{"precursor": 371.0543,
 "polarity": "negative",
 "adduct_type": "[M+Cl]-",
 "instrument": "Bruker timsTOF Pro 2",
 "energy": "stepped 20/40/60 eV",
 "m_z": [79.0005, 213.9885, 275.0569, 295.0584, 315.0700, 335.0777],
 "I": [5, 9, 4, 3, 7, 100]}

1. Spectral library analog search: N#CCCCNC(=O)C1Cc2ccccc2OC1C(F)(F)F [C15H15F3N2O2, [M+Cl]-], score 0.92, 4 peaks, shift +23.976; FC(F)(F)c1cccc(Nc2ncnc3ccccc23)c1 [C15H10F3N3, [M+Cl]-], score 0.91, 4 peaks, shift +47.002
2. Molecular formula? C14H16ClF3N2O2
3. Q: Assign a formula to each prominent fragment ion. 335.0777 C14H15ClF3N2O2-, 315.0700 C14H14ClF2N2O2-, 275.0569 C12H11ClF3N2-
4. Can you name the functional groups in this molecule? alcohol; urea; benzene ring; pyrrolidine; trifluoromethyl; aryl chloride
5. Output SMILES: O=C(NC(c1ccc(Cl)cc1)C(F)(F)F)N1CCCC1CO
